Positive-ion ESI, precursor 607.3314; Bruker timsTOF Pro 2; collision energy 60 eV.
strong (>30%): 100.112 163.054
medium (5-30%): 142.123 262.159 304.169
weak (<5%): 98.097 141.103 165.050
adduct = [2M+H]+
formula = C13H25N3O3S
smiles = CC(=O)N1CCCN(S(=O)(=O)N2CCC(C)CC2)CC1
name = 1-{4-[(4-methylpiperidin-1-yl)sulfonyl]-1,4-diazepan-1-yl}ethan-1-one
